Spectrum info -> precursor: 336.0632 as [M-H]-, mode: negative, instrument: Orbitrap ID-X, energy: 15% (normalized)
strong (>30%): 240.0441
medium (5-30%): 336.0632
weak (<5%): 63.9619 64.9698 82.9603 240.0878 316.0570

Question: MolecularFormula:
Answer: C12H14F3N3O3S
Question: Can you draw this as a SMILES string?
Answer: Cn1nccc1-c1ccc(CNS(=O)(=O)CCC(F)(F)F)o1
